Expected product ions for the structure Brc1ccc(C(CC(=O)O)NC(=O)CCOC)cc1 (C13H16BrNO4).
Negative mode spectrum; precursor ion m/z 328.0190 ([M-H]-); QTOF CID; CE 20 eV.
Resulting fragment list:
[328.020(100) [C13H15BrNO4-]  102.057(82) [C4H8NO2-]  241.983(70) [C9H9BrNO2-]  295.993(31) [C12H11BrNO3-]  284.029(2) [C12H15BrNO2-]]
